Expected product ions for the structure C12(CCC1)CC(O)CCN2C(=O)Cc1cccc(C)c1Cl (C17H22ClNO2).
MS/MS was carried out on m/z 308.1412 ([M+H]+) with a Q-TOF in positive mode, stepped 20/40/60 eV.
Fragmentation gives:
        mz      Abund
---------------------
    77.039       20.4
    79.055       29.5
    91.054       10.8
   103.055       17.5
   107.086       17.5
   124.113       37.5
   139.031      100.0
   142.123       13.3
   184.053       23.4
   290.131       14.5
   308.142       78.2
